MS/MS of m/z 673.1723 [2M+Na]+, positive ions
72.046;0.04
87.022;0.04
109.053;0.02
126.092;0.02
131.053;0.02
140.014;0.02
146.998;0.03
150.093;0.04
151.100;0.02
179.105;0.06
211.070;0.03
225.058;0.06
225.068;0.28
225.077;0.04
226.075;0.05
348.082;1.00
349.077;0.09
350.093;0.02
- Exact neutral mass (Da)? 325.0919
- Formula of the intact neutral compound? C14H19N3O2S2
- Top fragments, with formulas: 72.046 C3H6NO+
- 2D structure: CC(C)C(Sc1nnc(Cc2cccs2)o1)C(=O)N(C)C
- Instrument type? Bruker timsTOF Pro 2
- Which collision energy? 60 eV
- CCS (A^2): 247.0
